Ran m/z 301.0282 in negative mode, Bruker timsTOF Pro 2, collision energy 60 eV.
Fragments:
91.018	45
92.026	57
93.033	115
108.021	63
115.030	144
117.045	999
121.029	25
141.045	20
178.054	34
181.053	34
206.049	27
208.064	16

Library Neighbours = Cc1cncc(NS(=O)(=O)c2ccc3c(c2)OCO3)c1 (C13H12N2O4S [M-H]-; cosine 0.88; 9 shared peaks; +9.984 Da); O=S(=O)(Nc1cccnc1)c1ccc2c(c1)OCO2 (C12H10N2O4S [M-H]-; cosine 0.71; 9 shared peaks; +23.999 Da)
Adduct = [M-H]-
Candidate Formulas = C17H6F4O (0.0 ppm), C14H10N2O4S (-2.2 ppm), C12H4F2N6O2 (-3.0 ppm), C7H16ClN4O3PS (-4.8 ppm), C10H17F2O2PS2 (-6.9 ppm); 70 CHNOPSFCl formulas within 10 ppm
Formula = C14H10N2O4S
Precursor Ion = C14H9N2O4S-
Rdbe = 11
Smiles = c1cc(S(=O)(=O)Nc2ccccc2C#N)cc2c1OCO2
